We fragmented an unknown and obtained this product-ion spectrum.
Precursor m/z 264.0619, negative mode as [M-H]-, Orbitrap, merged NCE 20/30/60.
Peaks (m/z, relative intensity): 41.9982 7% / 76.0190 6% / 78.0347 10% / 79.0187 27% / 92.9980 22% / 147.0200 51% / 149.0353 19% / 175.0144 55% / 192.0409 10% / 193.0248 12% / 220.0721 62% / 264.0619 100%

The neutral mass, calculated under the [M-H]- assumption, is 264.0619 + 1.0073 = 265.0692 Da.
Q: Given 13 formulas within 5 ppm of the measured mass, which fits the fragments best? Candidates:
C8H15ClF3NO3 -0.3 ppm, 26%
C9H13F2N3O2S -1.8 ppm, 82%
C11H11N3O5 -2.6 ppm, 82%
C10H17FNO2PS -3.7 ppm, 75%
Tied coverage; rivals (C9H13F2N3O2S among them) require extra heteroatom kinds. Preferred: C11H11N3O5, -2.6 ppm, RDBE 8.
Proposed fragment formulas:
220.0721 C10H10N3O3-, loss of carbon dioxide (CO2)
192.0409 C8H6N3O3-, loss of C3H4O2
175.0144 C8H3N2O3-, loss of C3H7NO2
149.0353 C7H5N2O2-, loss of C4H5NO3
147.0200 C7H3N2O2-, loss of C4H7NO3
Annotation: o1c(C)c(C(=O)NC(C)C(=O)O)c2c(=O)[nH]cnc12, C11H11N3O5
